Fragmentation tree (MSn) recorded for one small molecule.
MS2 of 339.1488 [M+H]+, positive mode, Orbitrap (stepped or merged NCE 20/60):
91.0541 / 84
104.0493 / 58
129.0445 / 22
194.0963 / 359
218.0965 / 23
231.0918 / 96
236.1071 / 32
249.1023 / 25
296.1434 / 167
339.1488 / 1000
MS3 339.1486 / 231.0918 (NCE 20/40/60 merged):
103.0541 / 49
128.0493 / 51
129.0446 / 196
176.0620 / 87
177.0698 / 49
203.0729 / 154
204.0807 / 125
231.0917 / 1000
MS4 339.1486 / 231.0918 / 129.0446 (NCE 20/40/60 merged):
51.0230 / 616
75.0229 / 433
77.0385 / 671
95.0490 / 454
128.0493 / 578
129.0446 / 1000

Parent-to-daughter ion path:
C23H19N2O+, minus C7H8O gives C16H11N2+
- Best-fit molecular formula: C23H18N2O
- Which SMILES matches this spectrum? Cc1ccc(-n2c(-c3ccccc3)cc(-c3ccccc3)nc2=O)cc1
